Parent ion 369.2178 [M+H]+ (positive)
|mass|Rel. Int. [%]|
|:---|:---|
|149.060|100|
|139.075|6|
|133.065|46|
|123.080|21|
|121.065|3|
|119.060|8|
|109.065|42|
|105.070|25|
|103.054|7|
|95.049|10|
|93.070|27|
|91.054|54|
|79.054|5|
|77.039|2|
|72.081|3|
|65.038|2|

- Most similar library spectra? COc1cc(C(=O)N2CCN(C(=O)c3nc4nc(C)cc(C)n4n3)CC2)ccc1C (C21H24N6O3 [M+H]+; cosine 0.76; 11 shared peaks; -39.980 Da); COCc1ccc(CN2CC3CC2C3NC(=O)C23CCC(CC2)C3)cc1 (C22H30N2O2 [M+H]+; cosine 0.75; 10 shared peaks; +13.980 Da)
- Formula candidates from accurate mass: C22H28N2O3 (+1.4 ppm), C18H32F3O2P (+3.6 ppm), C12H26F6N6 (-4.9 ppm); 23 CHNOPSFCl formulas within 5 ppm
- Formula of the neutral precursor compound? C22H28N2O3
- What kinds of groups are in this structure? amide; methoxy; benzene ring
- Best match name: Methoxyfenozide
- Give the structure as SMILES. COc1cccc(C(=O)NN(C(=O)c2cc(C)cc(C)c2)C(C)(C)C)c1C
- Which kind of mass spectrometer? Orbitrap ID-X
- Which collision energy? NCE 60%
